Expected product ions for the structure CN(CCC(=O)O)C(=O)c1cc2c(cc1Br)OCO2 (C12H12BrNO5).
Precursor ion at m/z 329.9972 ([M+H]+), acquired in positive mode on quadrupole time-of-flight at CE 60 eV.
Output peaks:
90.010 72 C6H2O+
116.933 118
120.020 36 C7H4O2+
140.933 166 C5H2Br+
142.950 999 C5H4Br+
168.929 167 C6H2BrO+
198.940 776 C7H4BrO2+
226.935 442 C8H4BrO3+
